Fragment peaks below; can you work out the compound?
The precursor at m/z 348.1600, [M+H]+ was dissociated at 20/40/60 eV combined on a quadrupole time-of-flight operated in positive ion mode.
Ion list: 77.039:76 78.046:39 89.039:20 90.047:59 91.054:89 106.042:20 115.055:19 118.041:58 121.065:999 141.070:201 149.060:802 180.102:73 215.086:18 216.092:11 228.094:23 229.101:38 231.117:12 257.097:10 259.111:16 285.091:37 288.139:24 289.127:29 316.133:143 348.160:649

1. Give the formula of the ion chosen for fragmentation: C22H22NO3+
2. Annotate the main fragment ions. 149.060 C9H9O2+, 141.070 C11H9+, 121.065 C8H9O+
3. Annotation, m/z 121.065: C8H9O+
4. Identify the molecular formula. C22H21NO3
5. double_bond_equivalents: 13
6. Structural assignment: COC(=O)c1ccc(CN(C)C(=O)Cc2ccc3ccccc3c2)cc1
